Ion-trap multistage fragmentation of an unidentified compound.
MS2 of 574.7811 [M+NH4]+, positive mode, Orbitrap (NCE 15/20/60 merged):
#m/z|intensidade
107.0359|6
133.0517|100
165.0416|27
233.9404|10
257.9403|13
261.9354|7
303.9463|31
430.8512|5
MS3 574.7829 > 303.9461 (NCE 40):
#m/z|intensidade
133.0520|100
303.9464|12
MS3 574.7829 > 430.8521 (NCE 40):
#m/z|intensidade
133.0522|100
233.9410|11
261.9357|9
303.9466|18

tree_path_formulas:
C9H10I3N2O3+ -(H3I2N)-> C9H7INO3+
C9H10I3N2O3+ -(H3IN)-> C9H7I2NO3+
FORMULA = C9H6I3NO3
CLASS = Benzene and substituted derivatives / Benzoic acids and derivatives
SMILES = CC(=O)Nc1c(I)cc(I)c(C(=O)O)c1I
NAME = Acetrizoic acid
